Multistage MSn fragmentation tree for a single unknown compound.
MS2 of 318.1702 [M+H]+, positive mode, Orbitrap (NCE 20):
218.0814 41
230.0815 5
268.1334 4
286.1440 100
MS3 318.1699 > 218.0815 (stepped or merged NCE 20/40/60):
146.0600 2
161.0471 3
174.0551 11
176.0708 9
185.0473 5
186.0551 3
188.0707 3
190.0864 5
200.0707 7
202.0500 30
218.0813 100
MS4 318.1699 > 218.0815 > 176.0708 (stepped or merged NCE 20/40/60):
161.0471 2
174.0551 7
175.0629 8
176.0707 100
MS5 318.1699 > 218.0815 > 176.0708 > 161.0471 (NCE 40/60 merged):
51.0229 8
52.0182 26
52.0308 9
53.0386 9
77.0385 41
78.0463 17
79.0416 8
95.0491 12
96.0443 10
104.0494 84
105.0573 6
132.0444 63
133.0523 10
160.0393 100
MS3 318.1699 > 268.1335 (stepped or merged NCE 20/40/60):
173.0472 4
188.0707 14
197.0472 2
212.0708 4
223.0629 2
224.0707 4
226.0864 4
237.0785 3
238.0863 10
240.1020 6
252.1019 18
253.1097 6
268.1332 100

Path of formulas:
C18H24NO4+ -(C6H12O)-> C12H12NO3+ -(C2H2O)-> C10H10NO2+ -(CH3)-> C9H7NO2+
C18H24NO4+ -(CH6O2)-> C17H18NO2+
formula: C18H23NO4
np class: Alkaloids; Anthranilic acid alkaloids
smiles: COc1c2c(nc3occc13)C(CC=C(C)C)(OC)C(O)CC2
name: Haplophyllidine
